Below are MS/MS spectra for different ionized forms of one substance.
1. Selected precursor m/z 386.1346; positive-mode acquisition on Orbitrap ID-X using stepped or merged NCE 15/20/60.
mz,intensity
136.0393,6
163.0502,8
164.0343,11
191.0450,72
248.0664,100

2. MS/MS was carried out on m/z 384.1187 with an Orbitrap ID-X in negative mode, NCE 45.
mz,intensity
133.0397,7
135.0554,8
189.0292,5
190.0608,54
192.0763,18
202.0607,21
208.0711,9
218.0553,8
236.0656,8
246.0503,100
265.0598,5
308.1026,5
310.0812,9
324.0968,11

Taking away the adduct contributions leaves 385.1273 from 386.1346 as [M+H]+; 385.1260 from 384.1187 as [M-H]-.
{"formula": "C19H19N3O6", "fragments": "from the [M-H]- precursor, 324.0968 C17H14N3O4-, 246.0503 C11H8N3O4-, 202.0607 C10H8N3O2-, 192.0763 C9H10N3O2-, 190.0608 C9H8N3O2-", "smiles": "COc1cccc(C2C3=C(COC3=O)Nc3c2c(=O)n(C)c(=O)n3C)c1OC"}
